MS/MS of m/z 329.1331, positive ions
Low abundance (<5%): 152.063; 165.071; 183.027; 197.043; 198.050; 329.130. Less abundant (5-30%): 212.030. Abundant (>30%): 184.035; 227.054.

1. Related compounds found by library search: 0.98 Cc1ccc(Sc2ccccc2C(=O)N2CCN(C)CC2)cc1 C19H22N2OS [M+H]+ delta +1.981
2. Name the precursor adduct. [M+H]+
3. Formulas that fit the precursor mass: C13H15F3N6O (-0.4 ppm), C18H20N2O2S (+3.9 ppm), C23H20S (-8.4 ppm), C11H17FN8OS (+8.6 ppm), C13H25ClO7 (-9.3 ppm); 58 CHNOPSFCl formulas within 10 ppm
4. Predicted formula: C18H20N2O2S
5. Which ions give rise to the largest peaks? 227.054 C14H11OS+, 212.030 C13H8OS+, 184.035 C12H8S+
6. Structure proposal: CC(=O)NCCNC(=O)c1ccc(C)cc1Sc1ccccc1
7. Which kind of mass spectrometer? Bruker timsTOF Pro 2
8. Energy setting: 20/40/60 eV combined
